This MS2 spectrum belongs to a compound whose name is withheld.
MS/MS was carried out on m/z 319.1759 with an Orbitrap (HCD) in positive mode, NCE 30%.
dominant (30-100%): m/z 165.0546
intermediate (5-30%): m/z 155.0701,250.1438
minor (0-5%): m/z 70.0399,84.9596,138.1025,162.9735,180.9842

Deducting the [M+H]+ adduct from the precursor gives 319.1759 - 1.0073 = 318.1686 Da.
Within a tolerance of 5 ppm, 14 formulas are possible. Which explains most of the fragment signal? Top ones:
C11H23ClN8O +0.9 ppm, 95%
C14H24F2N4S -1.1 ppm, 95%
C16H22N4O3 -1.8 ppm, 95%
C9H22N10OS -3.9 ppm, 91%
C11H25F3N4OS -4.7 ppm, 79%
Tie-break: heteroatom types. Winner C16H22N4O3 (-1.8 ppm, RDBE 8); runner-up C11H23ClN8O needs more element kinds.
Fragment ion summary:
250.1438 C14H20NO3+, loss of C2H3N3
165.0546 C9H9O3+, loss of C7H14N4
Portions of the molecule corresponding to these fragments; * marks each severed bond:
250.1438 *CC(NC(=O)c1cc(OC)cc(OC)c1)C(C)C
165.0546 *C(=O)c1cc(OC)cc(OC)c1
Match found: C16H22N4O3 / n1ccnn1CC(NC(=O)c1cc(OC)cc(OC)c1)C(C)C
